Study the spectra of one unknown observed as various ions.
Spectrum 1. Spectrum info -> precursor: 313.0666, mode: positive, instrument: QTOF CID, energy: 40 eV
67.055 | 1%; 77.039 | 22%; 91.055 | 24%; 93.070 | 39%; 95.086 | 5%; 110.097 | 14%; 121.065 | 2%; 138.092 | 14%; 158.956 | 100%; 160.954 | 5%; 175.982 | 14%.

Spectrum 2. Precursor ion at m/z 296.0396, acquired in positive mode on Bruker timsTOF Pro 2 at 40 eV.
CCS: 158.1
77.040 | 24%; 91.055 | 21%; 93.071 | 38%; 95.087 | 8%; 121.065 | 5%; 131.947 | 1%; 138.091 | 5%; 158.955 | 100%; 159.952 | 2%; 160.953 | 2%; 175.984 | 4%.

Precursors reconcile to 312.0593 from 313.0666 as [M+H]+; 312.0589 from 296.0396 as [M+H-NH3]+.
FORMULA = C12H17BrN4O
FRAGMENTS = from the [M+H-NH3]+ precursor, 158.955 C4H4BrN2+, 95.087 C7H11+, 93.071 C7H9+, 91.055 C7H7+, 77.040 C6H5+
SMILES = NC1CC2CC(C(=O)NCc3[nH]ncc3Br)CC12
